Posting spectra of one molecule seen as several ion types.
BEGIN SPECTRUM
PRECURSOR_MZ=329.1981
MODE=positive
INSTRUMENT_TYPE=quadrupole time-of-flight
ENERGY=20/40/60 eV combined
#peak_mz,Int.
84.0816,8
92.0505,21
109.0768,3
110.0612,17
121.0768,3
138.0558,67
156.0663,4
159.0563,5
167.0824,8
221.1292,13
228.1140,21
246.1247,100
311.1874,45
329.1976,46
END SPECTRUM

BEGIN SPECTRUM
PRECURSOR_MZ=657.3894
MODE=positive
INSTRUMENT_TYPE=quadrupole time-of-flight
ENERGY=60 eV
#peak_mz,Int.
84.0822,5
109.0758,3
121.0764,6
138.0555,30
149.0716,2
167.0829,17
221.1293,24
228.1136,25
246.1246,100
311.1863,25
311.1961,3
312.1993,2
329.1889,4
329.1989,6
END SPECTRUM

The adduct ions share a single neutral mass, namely 328.1908 from 329.1981 as [M+H]+, 328.1911 from 657.3894 as [2M+H]+.
- Which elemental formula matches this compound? C18H24N4O2
- What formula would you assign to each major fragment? from the [M+H]+ precursor, 311.1874 C18H23N4O+, 246.1247 C13H16N3O2+, 228.1140 C13H14N3O+, 138.0558 C7H8NO2+, 92.0505 C6H6N+
- Putative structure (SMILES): CCCc1nc(C(=O)N(Cc2ccccn2)C2CCNCC2)co1
